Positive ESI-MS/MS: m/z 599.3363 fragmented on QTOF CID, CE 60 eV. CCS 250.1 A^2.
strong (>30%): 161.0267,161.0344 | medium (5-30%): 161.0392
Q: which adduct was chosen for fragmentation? [2M+H]+. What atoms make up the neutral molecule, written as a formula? C17H21N3O2. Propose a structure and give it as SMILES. O=C(NC1C2CCCC1CCC2)c1n[nH]c2ccc(O)cc12. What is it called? N-{bicyclo[3.3.1]nonan-9-yl}-5-hydroxy-1H-indazole-3-carboxamide.
